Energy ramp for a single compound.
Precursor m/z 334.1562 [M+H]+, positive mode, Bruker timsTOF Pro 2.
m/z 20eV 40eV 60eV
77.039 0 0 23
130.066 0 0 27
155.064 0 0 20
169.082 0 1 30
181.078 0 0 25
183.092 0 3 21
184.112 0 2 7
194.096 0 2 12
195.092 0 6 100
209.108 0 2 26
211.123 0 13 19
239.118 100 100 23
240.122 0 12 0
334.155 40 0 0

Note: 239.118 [C15H15N2O+] is the top peak at low CE, replaced by 195.092 [C13H11N2+] once the energy is high.
Fragments	239.118 C15H15N2O+; 211.123 C14H15N2+; 209.108 C14H13N2+; 195.092 C13H11N2+; 194.096 C14H12N+; 183.092 C12H11N2+; 181.078 C12H9N2+; 77.039 C6H5+
Formula	C20H19N3O2
Smiles	O=C(Oc1cccnc1)c1nn(-c2ccccc2)c2c1CCCCC2
Name	pyridin-3-yl 1-phenyl-1H,4H,5H,6H,7H,8H-cyclohepta[c]pyrazole-3-carboxylate
